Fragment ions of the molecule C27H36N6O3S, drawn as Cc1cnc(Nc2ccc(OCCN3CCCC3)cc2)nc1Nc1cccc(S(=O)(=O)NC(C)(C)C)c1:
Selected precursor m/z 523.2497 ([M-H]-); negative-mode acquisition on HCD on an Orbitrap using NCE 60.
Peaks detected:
strong (>30%): 132.032 290.116
medium (5-30%): 63.962 [O2S-] 133.040 136.043 274.085 287.093 288.101 289.109 305.140 346.166 [C20H20N5O-] 410.129 [C20H20N5O3S-] 424.144 [C21H22N5O3S-] 425.152
weak (<5%): 106.040 303.087 303.124 305.103 353.070 [C17H13N4O3S-] 368.082 [C17H14N5O3S-]
